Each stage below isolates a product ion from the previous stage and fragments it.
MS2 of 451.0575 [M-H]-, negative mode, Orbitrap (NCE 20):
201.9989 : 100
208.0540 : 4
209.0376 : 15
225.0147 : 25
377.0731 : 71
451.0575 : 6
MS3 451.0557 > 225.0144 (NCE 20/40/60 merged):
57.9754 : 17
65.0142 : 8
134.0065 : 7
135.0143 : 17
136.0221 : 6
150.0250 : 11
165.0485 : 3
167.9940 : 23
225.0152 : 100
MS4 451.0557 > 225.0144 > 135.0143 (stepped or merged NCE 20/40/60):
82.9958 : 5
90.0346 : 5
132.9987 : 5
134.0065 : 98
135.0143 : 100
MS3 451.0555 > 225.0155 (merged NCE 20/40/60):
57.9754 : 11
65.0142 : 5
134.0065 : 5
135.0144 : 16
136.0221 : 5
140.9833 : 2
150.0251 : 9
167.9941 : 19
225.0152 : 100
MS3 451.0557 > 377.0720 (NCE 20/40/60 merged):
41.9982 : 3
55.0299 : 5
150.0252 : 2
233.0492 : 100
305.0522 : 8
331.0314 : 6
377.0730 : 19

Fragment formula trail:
C18H19N4O4S3- -(C9H10N2O3S)-> C9H9N2OS2-
Neutral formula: C18H20N4O4S3. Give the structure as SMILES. CCOC(=O)Cc1csc(NC(=O)CSc2nc3sc(C)c(C)c3c(=O)n2C)n1.
